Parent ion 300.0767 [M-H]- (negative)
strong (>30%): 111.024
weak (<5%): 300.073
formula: C13H11F4N3O
smiles: C(COc1ccc(F)cc1)Nc1cc(C(F)(F)F)ncn1
name: N-[2-(4-fluorophenoxy)ethyl]-6-(trifluoromethyl)pyrimidin-4-amine
instrument: Orbitrap ID-X
collision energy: 20% (normalized)
